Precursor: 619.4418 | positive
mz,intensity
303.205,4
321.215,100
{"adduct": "[2M+Na]+", "formula": "C16H30N2O3", "instrument": "Bruker timsTOF Pro 2", "collision_energy": "60 eV", "ccs": "249.8"}
